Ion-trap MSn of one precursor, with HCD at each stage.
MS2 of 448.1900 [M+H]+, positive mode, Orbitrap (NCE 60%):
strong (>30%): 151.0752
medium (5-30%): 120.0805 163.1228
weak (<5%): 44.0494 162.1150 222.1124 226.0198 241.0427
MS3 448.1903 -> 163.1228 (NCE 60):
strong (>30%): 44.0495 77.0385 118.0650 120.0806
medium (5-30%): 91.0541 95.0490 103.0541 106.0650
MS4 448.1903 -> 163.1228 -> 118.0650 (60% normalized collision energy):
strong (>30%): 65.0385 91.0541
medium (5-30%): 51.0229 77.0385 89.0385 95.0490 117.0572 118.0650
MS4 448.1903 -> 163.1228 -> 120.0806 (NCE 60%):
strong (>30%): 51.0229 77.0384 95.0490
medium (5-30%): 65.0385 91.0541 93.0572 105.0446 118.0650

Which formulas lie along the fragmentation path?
C22H30N3O5S+ -(C12H15NO5S)-> C10H15N2+ -(C2H7N)-> C8H8N+
C22H30N3O5S+ -(C12H15NO5S)-> C10H15N2+ -(C2H5N)-> C8H10N+
Formula	C22H29N3O5S
Smiles	COc1ccc(CC(=O)NCCS(=O)(=O)N2CCN(c3ccccc3)CC2)cc1OC
